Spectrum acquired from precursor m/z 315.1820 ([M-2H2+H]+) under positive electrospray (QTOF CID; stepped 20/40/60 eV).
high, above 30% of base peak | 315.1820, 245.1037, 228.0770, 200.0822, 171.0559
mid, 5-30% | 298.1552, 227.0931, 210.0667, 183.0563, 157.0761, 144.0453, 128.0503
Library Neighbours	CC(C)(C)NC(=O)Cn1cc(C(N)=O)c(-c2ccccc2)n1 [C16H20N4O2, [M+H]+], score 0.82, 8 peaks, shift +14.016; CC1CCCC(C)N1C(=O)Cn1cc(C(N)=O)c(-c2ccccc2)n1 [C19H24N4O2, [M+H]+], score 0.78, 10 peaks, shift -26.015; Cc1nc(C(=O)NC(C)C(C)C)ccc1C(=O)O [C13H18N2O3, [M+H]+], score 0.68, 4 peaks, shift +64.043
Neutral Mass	318.2056
Candidate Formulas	C17H26N4O2 (+1.4 ppm), C10H23FN10O (+6.3 ppm), C14H30N4O2S (-9.2 ppm); 15 CHNOPSFCl formulas within 10 ppm
Formula	C17H26N4O2
Fragments	245.1037 C12H13N4O2+, 228.0770 C12H10N3O2+, 227.0931 C12H11N4O+
Smiles	CC(CC(=O)N1CCCn2nccc21)NC(=O)C1CCCCC1
